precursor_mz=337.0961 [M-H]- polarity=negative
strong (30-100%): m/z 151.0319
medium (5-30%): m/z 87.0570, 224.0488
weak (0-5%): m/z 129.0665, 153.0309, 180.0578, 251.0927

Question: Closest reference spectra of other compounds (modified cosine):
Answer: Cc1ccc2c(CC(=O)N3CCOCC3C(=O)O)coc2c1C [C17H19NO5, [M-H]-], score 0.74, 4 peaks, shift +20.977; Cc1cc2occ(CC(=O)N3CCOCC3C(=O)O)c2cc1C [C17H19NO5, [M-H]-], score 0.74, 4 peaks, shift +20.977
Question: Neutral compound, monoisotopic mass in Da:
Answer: 338.1033
Question: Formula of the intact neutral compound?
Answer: C16H19ClN2O4
Question: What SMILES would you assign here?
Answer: CC(=O)N(C)CC(=O)N1CC(C(=O)O)C(c2ccc(Cl)cc2)C1
Question: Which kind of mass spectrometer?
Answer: Bruker timsTOF Pro 2
Question: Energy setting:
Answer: 40 eV
Question: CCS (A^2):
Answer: 184.2
